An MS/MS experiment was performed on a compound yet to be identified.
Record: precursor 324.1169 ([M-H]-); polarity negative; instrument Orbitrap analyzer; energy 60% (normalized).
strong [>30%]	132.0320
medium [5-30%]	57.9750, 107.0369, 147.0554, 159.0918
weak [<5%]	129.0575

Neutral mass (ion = [M-H]-): 324.1169 + 1.0073 = 325.1242 Da.
5 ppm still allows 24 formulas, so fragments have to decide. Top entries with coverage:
C8H17F2N9OS -0.9 ppm, 100%
C15H17F2N3O3 +1.2 ppm, 92%
C10H15N9O4 -1.6 ppm, 92%
C18H19N3OS -2.2 ppm, 100%
Result: C18H19N3OS (-2.2 ppm, RDBE 11). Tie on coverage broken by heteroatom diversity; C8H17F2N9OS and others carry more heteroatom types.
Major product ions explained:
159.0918 C10H11N2-, loss of C8H7NOS
107.0369 C6H5NO-, loss of C12H13N2S
57.9750 CNS-, loss of C17H18N2O
Fragments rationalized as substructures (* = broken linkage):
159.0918 *NCCc1c[nH]c2ccccc12
107.0369 *Nc1ccc(O*)cc1
The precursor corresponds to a C18H19N3OS species with structure COc1ccc(NC(=S)NCCc2c[nH]c3ccccc23)cc1.
